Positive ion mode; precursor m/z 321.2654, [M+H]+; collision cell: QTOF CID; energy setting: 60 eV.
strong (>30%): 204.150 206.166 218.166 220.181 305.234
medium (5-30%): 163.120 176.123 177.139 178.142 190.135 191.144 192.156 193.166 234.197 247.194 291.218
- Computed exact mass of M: 320.2576
- Formula, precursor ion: C18H33N4O+
- Dominant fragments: 305.234 C17H29N4O+; 291.218 C16H27N4O+; 234.197 C14H24N3+; 220.181 C13H22N3+; 218.166 C13H20N3+; 206.166 C12H20N3+; 204.150 C12H18N3+; 177.139 C11H17N2+
- The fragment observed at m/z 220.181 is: C13H22N3+
- How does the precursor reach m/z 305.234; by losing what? CH4
- Which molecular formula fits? C18H32N4O
- RDBE: 5
- What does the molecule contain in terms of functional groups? alcohol; tertiary amine; aniline nitrogen; piperazine; pyrimidine
- What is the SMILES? CC(C)(C)c1cc(N2CCN(CCO)CC2)nc(C(C)(C)C)n1
